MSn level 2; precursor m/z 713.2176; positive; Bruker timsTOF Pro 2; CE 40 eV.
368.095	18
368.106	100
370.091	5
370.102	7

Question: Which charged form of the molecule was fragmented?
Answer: [2M+Na]+
Question: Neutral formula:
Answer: C17H19N3O3S
